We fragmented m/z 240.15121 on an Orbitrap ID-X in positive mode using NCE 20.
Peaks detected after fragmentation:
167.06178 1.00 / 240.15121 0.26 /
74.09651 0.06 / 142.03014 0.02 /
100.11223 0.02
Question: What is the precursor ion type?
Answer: [M+H]+
Question: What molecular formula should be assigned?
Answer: C12H18FN3O
Question: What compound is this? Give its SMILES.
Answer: CCN(CC)CCNC(=O)c1ccc(F)cn1
Question: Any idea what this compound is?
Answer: Melanin probe-1
